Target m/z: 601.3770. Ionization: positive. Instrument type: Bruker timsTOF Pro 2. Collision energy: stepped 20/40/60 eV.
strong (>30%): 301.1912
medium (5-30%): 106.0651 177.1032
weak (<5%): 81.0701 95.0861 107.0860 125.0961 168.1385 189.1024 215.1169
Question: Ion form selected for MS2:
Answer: [2M+H]+
Question: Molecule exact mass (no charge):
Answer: 300.1838
Question: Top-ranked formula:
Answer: C18H24N2O2
Question: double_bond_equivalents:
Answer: 8
Question: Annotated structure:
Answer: O=C1C(NC2CCCC3OCCC23)CCN1c1ccccc1
